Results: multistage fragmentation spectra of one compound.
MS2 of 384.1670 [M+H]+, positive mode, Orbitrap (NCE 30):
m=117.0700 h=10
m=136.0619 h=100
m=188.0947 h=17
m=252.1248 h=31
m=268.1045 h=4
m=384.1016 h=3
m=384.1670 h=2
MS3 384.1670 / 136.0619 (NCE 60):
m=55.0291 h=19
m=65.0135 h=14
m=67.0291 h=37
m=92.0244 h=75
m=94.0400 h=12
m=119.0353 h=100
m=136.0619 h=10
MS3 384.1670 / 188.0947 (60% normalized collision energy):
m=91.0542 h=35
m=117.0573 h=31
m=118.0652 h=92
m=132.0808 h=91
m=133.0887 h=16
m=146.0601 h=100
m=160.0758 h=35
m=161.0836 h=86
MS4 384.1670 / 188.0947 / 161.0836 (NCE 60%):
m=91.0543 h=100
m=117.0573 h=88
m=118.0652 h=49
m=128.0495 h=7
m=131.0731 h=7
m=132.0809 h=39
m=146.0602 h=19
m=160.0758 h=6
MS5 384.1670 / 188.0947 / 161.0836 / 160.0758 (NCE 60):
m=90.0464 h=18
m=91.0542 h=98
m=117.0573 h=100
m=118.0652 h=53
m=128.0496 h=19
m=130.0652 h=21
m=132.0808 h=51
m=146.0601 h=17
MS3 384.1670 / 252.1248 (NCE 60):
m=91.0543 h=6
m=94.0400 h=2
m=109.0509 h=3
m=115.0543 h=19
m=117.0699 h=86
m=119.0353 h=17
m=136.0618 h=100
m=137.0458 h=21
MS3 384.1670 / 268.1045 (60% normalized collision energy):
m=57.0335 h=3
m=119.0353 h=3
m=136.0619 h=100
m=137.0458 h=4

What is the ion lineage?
C19H22N5O4+, minus C14H16O4 gives C5H6N5+
C19H22N5O4+, minus C5H8O4 gives C14H14N5+
C19H22N5O4+, minus C9H8 gives C10H14N5O4+
Formula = C19H21N5O4
Smiles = OCC1OC(n2cnc3c(NC4CCc5ccccc54)ncnc32)C(O)C1O
